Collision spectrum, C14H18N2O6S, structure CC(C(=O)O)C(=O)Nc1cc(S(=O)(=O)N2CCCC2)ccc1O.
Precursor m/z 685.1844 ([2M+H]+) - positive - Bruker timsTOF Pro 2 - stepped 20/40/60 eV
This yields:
72.080:7[C4H10N+] 108.044:5[C6H6NO+] 172.007:9[C6H6NO3S+] 208.061:13[C10H10NO4+] 228.032:3[C9H10NO4S+] 243.080:20[C10H15N2O3S+] 272.022:8[C10H10NO6S+] 299.106:16[C13H19N2O4S+] 343.096:100[C14H19N2O6S+]
